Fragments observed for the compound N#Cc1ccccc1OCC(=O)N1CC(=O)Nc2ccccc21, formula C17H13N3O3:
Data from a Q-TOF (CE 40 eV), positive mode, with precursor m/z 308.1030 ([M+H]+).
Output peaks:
strong (>30%): 102.0340 [C7H4N+] 104.0497 [C7H6N+] 119.0607 [C7H7N2+] 132.0449 [C8H6NO+] 133.0764 [C8H9N2+] 144.0686 [C9H8N2+] 147.0557 [C8H7N2O+] 161.0714 [C9H9N2O+]
medium (5-30%): 77.0386 [C6H5+] 92.0497 [C6H6N+] 131.0608 [C8H7N2+] 132.0686 [C8H8N2+]
